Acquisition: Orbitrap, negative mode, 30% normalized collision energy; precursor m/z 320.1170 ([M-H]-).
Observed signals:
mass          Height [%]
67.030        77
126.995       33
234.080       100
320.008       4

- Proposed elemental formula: C16H20ClN3O2
- Elucidated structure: CC(C)(Oc1ccc(Cl)cc1)C(=O)NCCCn1ccnc1
